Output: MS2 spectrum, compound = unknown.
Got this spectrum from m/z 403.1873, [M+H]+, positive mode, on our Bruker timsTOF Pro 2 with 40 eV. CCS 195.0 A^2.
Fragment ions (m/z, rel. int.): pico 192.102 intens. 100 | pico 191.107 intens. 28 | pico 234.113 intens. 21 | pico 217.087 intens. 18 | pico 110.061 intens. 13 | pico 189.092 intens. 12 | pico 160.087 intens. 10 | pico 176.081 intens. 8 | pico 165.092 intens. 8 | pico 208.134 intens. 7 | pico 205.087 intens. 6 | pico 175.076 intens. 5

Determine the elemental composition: C21H26N2O6. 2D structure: COc1cc2c(cc1OC)C(CC(=O)O)N(C(=O)CCc1c(C)noc1C)CC2.
